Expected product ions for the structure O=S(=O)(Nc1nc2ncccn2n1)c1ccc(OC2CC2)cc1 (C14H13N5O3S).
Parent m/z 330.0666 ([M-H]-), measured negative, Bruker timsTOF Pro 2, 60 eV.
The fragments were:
92.0271, 15%
105.0330, 5%
108.0215, 13%
119.0368, 100%
132.0324, 7%
133.0660, 30%
134.0463, 9%
139.9951, 6%
